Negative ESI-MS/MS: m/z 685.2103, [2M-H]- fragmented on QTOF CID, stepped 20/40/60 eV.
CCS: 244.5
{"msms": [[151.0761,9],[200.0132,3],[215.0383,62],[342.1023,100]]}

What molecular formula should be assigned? C15H21NO6S. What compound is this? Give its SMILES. COc1cc(C)c(S(=O)(=O)N2CCCCC2C(=O)O)cc1OC.
